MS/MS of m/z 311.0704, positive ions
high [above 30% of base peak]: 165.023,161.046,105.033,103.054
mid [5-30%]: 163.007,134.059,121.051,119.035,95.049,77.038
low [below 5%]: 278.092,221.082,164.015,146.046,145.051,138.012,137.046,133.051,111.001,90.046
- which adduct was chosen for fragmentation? [M+H]+
- Candidate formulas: C19H12F2S (+1.1 ppm), C14H10N6OS (-1.8 ppm), C11H16FO7P (+4.4 ppm); 39 CHNOPSFCl formulas within 5 ppm
- Identify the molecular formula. C14H10N6OS
- Fragmentation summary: 165.023 C6H5N4S+; 121.051 C5H5N4+; 119.035 C5H3N4+
- Translate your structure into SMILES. c1ccc(-c2nnc(CSc3ncnc4nc[nH]c34)o2)cc1
- Instrument: Orbitrap ID-X
- CE: NCE 60
